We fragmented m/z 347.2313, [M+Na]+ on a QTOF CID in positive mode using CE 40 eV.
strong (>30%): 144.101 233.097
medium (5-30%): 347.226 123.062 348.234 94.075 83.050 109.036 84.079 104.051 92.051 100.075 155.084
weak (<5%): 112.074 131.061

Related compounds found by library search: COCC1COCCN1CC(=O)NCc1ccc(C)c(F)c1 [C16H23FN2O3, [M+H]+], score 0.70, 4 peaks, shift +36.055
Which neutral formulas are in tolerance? C18H32N2O3 (+2.4 ppm), C13H33ClN6O (+5.1 ppm), C16H29FN6 (-5.2 ppm), C18H32F4 (-6.0 ppm), C23H32O (-10.0 ppm); 13 CHNOPSFCl formulas within 10 ppm
Give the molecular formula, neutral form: C18H32N2O3
What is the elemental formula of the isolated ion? C18H32N2NaO3+
MS2 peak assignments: 144.101 C7H14NO2+; 100.075 C5H10NO+; 84.079 C5H10N+; 83.050 C5H7O+
Are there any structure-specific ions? 84.079 = tetrahydropyridinium (piperidine type)
What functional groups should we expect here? amide, piperidine
Best-matching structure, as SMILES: CCCC(=O)N1CCC(NC(=O)C(CC)OC2CCCC2)CC1
State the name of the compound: N-(1-butanoylpiperidin-4-yl)-2-(cyclopentyloxy)butanamide
